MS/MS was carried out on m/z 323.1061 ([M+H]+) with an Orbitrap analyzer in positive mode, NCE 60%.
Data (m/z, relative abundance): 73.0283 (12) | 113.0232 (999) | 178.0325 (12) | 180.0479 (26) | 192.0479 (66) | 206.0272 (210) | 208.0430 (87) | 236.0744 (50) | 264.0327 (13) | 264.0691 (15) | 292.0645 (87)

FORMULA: C15H18N2O4S
SMILES: CNC(=O)c1c(NC(=O)C2=COCCO2)sc2c1CCCC2
